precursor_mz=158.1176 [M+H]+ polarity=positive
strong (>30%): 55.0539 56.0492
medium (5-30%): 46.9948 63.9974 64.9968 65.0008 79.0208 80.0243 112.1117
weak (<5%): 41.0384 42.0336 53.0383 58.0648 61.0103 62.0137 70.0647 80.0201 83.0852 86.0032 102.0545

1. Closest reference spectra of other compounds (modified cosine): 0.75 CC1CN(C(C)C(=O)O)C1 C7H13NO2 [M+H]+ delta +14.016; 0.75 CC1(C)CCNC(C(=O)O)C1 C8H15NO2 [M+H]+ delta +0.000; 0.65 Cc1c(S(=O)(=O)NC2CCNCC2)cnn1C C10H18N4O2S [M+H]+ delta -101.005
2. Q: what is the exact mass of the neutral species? 157.1103
3. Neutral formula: C8H15NO2
4. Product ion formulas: 112.1117 C7H14N+; 70.0647 C4H8N+; 56.0492 C3H6N+; 55.0539 C4H7+
5. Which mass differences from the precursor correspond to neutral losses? CH2O2 (formic acid (or H2O + CO)) to 112.1117
6. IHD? 2
7. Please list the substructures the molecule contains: carboxylic acid; tertiary amine; pyrrolidine
8. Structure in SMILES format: CC1CCC(C)N1CC(=O)O
9. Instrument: Orbitrap ID-X
10. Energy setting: NCE 60%
